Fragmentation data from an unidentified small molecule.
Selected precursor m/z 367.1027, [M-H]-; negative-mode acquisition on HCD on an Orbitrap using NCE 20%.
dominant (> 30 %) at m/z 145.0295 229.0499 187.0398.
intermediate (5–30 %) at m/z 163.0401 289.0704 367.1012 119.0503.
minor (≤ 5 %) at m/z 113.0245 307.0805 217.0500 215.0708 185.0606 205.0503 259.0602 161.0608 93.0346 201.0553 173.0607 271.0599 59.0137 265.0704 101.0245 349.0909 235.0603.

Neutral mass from [M-H]-: 367.1027 + 1.0073 = 368.1100 Da.
Within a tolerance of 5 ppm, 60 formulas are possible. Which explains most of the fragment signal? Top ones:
C16H15F3N4O3 +1.0 ppm, 99%
C14H12N10O3 +1.6 ppm, 99%
C18H21FO5S +1.6 ppm, 100%
C17H20O9 -2.1 ppm, 99%
Equal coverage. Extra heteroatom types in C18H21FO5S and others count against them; C17H20O9 stands (-2.1 ppm, RDBE 8).
Assigned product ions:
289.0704 C15H13O6-, loss of C2H6O3
229.0499 C13H9O4-, loss of C4H10O5
187.0398 C11H7O3-, loss of a hexose (C6H12O6)
163.0401 C9H7O3-, loss of C8H12O6; coumarate
145.0295 C9H5O2-, loss of C8H14O7
119.0503 C8H7O-, loss of C9H12O8
113.0245 C5H5O3-, loss of C12H14O6; hexuronic-acid or hexose ring fragment
Best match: CC(=O)OC1C(O)C(CO)OC(O)C1OC(=O)C=Cc1ccc(O)cc1 [C17H20O9]
